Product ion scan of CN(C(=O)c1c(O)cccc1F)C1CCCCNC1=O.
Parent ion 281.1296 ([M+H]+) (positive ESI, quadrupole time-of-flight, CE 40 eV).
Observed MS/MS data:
peak_mz      height       Annotation
84.082       100          C5H10N+
98.098       68           C6H12N+
143.118      39           C7H15N2O+
139.020      25           C7H4FO2+
110.085      2            C6H10N2+
